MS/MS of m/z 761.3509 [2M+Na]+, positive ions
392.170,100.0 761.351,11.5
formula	C19H23N5O3
instrument	Bruker timsTOF Pro 2
collision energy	20 eV
ccs	264.5
